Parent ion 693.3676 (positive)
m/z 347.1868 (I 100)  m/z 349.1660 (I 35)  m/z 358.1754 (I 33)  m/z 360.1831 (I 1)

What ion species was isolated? [2M+H]+. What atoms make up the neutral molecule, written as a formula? C21H22N4O. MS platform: Bruker timsTOF Pro 2. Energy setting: 40 eV. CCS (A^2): 257.2.
